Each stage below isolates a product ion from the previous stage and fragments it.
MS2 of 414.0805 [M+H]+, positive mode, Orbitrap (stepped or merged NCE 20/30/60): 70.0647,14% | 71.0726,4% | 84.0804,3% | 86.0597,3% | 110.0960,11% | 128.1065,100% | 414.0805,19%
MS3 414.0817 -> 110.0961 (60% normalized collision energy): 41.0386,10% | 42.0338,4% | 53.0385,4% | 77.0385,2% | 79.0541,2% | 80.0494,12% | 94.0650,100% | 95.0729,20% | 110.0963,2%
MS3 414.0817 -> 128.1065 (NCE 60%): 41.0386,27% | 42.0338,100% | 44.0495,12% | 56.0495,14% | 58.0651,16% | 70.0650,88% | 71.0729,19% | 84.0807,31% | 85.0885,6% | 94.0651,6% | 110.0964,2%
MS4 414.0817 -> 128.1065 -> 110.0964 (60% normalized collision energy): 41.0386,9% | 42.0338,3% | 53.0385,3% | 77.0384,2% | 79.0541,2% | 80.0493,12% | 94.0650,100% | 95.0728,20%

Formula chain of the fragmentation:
C18H22Cl2N3O2S+ -(C11H10Cl2N2O2S)-> C7H12N+
C18H22Cl2N3O2S+ -(C11H8Cl2N2OS)-> C7H14NO+ -(H2O)-> C7H12N+
formula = C18H21Cl2N3O2S
smiles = CC1CN(CC(=O)Nc2ncc(Cc3ccc(Cl)cc3Cl)s2)CC(C)O1
